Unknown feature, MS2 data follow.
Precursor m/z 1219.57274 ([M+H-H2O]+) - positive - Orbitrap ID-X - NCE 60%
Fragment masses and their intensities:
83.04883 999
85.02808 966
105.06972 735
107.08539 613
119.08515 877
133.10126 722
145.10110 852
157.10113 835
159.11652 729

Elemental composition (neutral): C58H92O28. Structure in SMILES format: CC1OC(OC2C(O)COC(OC3C(C)OC(OC4C(OC(=O)C56CCC(C)(C)CC5C5=CCC7C8(C)CC(O)C(OC9OC(C(=O)O)C(O)C(O)C9O)C(C)(CO)C8C(O)CC7(C)C5(C)CC6)OCC(O)C4O)C(O)C3O)C2O)C(O)C(O)C1O. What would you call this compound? Butyroside C.
